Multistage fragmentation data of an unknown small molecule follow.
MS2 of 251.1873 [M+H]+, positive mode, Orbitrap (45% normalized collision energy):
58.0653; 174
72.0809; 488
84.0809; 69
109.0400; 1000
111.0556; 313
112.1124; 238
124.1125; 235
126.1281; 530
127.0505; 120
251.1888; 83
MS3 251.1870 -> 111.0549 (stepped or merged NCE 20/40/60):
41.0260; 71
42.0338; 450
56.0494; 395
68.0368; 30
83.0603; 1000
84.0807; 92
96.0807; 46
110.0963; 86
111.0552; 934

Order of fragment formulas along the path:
C13H23N4O+ -(C8H16N2)-> C5H7N2O+
Q: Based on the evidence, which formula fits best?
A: C13H22N4O
Q: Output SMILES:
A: CCN1CCCC(CNC(=O)c2ccn(C)n2)C1
